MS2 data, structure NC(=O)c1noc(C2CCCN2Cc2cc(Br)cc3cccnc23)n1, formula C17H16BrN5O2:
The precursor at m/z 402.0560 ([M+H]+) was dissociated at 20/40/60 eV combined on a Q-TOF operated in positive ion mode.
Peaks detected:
141.0582=17 C10H7N+, 219.9766=100 C10H7BrN+, 289.0339=84 C14H14BrN2+, 402.0566=23 C17H17BrN5O2+
CCS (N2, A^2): 179.4
